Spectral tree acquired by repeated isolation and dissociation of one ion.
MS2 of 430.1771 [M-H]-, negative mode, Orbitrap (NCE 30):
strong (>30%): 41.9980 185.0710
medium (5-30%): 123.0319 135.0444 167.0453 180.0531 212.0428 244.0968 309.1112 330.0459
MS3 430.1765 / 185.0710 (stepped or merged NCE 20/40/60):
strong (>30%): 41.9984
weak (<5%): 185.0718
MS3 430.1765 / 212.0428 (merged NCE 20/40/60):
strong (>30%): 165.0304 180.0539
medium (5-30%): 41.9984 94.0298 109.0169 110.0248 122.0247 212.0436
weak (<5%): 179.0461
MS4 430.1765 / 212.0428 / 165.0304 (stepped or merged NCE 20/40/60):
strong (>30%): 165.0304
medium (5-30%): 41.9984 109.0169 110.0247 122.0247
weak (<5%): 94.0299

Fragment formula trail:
C25H24N3O4-, minus C14H15NO3 gives C11H9N2O-
formula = C25H25N3O4
smiles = COc1cccc(COc2cn(C)c(C(=O)NCCc3c[nH]c4ccccc34)cc2=O)c1
